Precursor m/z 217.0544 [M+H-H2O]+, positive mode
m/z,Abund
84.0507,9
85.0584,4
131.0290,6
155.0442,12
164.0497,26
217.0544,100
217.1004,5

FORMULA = C10H10N4OS
INSTRUMENT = Orbitrap ID-X
COLLISION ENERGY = 20% (normalized)
